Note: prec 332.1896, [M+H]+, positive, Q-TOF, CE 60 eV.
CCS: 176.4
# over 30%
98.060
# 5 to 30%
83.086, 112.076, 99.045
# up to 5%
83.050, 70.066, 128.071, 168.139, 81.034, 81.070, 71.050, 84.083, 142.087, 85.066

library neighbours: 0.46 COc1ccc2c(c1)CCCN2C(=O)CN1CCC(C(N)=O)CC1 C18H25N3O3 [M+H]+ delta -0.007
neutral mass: 331.1817
formula: C16H29NO4S
fragments: 112.076 C6H10NO+; 98.060 C5H8NO+; 83.086 C6H11+; 83.050 C5H7O+; 70.066 C4H8N+
groups: amide; sulfone
smiles: CC1(CNC(=O)C2(S(C)(=O)=O)CCOCC2)CCCCCC1
